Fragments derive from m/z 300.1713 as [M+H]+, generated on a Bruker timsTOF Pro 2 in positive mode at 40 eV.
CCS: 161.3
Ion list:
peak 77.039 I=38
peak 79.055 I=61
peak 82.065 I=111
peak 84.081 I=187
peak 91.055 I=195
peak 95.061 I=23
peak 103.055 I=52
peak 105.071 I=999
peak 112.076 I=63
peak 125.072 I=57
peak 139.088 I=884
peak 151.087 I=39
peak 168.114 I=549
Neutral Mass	299.1634
Precursor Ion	C17H22N3O2+
Diagnostic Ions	91.055 = benzyl/tropylium, 84.081 = tetrahydropyridinium (piperidine type), 77.039 = phenyl
Formula	C17H21N3O2
Smiles	Cc1noc(C2CCCN(C(=O)CCc3ccccc3)C2)n1
